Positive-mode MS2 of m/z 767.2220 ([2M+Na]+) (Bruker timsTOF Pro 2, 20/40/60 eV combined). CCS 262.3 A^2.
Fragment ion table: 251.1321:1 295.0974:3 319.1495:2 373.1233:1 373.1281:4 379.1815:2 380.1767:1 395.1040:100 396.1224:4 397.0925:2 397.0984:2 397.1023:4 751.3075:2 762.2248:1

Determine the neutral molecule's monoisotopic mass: 372.1155. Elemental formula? C16H21FN2O5S. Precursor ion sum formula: C32H42F2N4NaO10S2+. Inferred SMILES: C(C)(C)C(=O)NC1CCCN(S(=O)(=O)c2cc(F)cc(C(=O)O)c2)C1. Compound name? 3-fluoro-5-{[3-(2-methylpropanamido)piperidin-1-yl]sulfonyl}benzoic acid.
